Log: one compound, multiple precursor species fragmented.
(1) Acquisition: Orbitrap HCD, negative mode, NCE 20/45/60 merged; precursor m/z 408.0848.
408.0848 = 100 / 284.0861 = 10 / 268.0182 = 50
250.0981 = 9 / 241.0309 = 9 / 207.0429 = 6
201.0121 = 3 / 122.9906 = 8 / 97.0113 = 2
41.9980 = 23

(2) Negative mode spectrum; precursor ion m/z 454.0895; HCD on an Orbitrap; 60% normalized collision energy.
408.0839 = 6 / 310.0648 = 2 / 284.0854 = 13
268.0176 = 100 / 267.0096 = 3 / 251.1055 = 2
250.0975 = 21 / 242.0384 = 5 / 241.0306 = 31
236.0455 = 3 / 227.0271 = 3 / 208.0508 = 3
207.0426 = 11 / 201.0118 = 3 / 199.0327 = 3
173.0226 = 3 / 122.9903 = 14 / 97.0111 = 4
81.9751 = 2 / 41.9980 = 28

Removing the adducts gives 409.0921 from 408.0848 as [M-H]-, 409.0913 from 454.0895 as [M+HCOO]-.
- Candidate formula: C21H19N3O2S2
- Peak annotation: from the [M+HCOO]- precursor, 408.0839 C21H18N3O2S2-, 284.0854 C15H14N3OS-, 268.0176 C13H6N3O2S-, 250.0975 C15H12N3O-, 41.9980 CNO-
- Annotated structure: c12ncccc1C(=O)N(C(C)C)c1ccc(NC(=O)Cc3ccsc3)cc1S2
